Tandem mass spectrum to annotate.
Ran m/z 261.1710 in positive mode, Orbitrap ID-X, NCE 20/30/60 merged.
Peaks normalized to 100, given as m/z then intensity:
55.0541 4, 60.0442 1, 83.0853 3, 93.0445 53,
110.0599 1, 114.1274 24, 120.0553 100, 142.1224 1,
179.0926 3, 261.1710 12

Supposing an [M+H]+ ion, M works out to 261.1710 - 1.0073 = 260.1637 Da.
3 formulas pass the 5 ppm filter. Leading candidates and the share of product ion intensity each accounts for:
C14H20N4O 0.0 ppm, 100%
C14H28S2 +1.8 ppm, 5%
C11H21FN4O2 -4.3 ppm, 17%
C14H20N4O (0.0 ppm, RDBE 7) gives the best fit to the product ions.
Peak-by-peak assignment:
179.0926 C8H11N4O+, loss of C6H10
120.0553 C6H6N3+, loss of C8H15NO
114.1274 C7H16N+, loss of C7H5N3O
93.0445 C5H5N2+, loss of C9H16N2O
55.0541 C4H7+, loss of C10H14N4O
Explained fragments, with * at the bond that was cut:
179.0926 *N(C)C(=O)C1NCc2ncncc21
120.0553 *C1NCc2ncncc21
114.1274 *N(C)C1CCCCC1
93.0445 *Cc1ncncc1*
Final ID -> CN(C(=O)C1NCc2ncncc21)C1CCCCC1 | C14H20N4O
